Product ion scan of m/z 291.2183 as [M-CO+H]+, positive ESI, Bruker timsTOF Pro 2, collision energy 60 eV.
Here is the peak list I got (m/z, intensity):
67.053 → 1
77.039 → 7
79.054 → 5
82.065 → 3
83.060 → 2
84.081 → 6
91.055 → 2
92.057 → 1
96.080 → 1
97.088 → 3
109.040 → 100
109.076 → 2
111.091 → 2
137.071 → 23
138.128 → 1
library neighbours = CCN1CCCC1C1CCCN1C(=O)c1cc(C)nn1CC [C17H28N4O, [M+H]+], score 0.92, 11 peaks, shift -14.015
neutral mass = 318.2056
formula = C17H26N4O2
precursor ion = C16H27N4O+
groups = amide, lactam, piperidine, pyrazole
smiles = CCc1nn(C)c(CC)c1CC(=O)N1CCCC2C(=O)NCC21
